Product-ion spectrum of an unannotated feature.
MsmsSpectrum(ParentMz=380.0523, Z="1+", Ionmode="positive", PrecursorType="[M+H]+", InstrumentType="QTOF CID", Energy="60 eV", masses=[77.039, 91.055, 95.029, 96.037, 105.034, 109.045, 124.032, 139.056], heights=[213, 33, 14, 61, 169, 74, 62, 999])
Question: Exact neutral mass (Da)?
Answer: 379.0445
Question: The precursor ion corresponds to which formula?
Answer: C18H16ClFNO3S+
Question: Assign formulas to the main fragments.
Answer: 139.056 C8H8FO+, 105.034 C7H5O+, 77.039 C6H5+
Question: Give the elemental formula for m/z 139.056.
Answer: C8H8FO+
Question: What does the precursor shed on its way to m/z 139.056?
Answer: C10H8ClNO2S
Question: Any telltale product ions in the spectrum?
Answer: 109.045 = fluorobenzyl; 91.055 = benzyl/tropylium; 77.039 = phenyl
Question: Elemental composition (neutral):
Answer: C18H15ClFNO3S
Question: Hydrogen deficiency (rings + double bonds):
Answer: 11
Question: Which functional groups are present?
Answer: methoxy; benzene ring; aryl fluoride; aryl chloride
Question: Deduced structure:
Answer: COc1ccc(CS(=O)Cc2coc(-c3ccccc3Cl)n2)cc1F
